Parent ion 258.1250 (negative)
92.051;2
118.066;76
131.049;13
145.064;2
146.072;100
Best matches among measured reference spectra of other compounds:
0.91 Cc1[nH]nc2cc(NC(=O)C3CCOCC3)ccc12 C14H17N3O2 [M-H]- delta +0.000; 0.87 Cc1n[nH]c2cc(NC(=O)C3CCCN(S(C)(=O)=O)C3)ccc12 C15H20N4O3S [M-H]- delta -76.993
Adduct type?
[M-H]-
Which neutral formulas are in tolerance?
C6H19ClFN7O (-0.3 ppm), C14H17N3O2 (+0.8 ppm), C9H20F3N3S (-2.8 ppm), C11H21ClF3N (+3.1 ppm); 12 CHNOPSFCl formulas within 10 ppm
From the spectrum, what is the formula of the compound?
C14H17N3O2
Assign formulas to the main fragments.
146.072 C8H8N3-
The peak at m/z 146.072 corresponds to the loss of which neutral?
C6H8O2
Which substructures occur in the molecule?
amide; alcohol; benzene ring; pyrazole
2D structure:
Cc1n[nH]c2cc(NC(=O)C3(O)CCCC3)ccc12
Which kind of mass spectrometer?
Bruker timsTOF Pro 2
CE:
40 eV
